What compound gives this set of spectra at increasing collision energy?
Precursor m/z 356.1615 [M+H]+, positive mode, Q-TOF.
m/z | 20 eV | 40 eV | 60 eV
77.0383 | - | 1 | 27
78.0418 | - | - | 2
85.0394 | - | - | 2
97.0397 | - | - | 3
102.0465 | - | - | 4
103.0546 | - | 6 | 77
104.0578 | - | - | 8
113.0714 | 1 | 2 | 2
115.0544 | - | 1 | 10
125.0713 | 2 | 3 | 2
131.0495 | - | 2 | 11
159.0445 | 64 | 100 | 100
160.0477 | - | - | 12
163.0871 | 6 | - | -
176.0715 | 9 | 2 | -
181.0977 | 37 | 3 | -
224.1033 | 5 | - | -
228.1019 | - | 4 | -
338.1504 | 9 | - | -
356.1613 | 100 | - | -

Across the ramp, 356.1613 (C19H22N3O4+) is the base peak at the low end and 159.0445 (C10H7O2+) at the high end.
Interpreted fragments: 181.0977 C9H13N2O2+, 159.0445 C10H7O2+, 131.0495 C9H7O+, 103.0546 C8H7+, 77.0383 C6H5+
Neutral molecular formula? C19H21N3O4
Compound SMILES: CCn1cc(OC2COCC2NC(=O)c2oc3ccccc3c2C)cn1
